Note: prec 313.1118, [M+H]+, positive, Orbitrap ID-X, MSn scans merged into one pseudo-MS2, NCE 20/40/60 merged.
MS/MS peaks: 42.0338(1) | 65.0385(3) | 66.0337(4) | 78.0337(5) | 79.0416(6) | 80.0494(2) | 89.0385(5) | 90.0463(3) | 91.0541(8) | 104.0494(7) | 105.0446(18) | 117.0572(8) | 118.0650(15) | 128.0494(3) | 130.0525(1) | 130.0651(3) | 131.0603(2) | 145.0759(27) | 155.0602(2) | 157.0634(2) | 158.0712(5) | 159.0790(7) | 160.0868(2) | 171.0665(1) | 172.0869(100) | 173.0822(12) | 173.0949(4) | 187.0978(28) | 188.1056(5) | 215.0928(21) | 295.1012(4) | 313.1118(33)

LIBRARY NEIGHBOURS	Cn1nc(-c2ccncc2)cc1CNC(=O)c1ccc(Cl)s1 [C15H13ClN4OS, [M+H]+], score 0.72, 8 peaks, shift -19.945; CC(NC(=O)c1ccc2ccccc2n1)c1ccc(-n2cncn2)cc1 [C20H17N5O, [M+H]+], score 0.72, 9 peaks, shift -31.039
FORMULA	C16H16N4OS
SMILES	Cn1nc(-c2ccncc2)cc1CNC(=O)Cc1cccs1
